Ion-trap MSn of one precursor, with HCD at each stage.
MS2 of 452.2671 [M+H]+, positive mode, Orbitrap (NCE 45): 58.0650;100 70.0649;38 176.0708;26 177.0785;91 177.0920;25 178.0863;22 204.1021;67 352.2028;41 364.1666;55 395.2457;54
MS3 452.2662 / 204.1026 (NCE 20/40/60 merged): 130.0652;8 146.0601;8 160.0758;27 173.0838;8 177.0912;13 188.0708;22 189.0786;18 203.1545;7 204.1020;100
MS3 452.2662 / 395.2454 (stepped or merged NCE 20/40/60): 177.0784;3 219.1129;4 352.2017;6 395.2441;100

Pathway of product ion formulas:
C25H34N5O3+, minus C13H20N4O gives C12H14NO2+
C25H34N5O3+, minus C2H3NO gives C23H31N4O2+
1. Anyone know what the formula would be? C25H33N5O3
2. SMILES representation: c1(N2CCN(C)CC2)ccc(C2=NN(C(=O)NC)C(C)Cc3cc(OC)c(OC)cc32)cc1
3. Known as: (rac)-BAY1238097
